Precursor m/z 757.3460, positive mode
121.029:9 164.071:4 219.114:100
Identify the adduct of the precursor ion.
[2M+H]+
Top-ranked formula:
C21H22N4O3
RDBE:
13
Functional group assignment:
amide, phenol, tertiary amine, benzene ring, piperazine
Structure, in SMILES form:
Cc1ccccc1-c1nnc(CN2CCN(C(=O)c3cccc(O)c3)CC2)o1
Which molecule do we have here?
3-(4-{[5-(2-methylphenyl)-1,3,4-oxadiazol-2-yl]methyl}piperazine-1-carbonyl)phenol
Instrument:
Bruker timsTOF Pro 2
Collision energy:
60 eV
CCS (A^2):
272.4
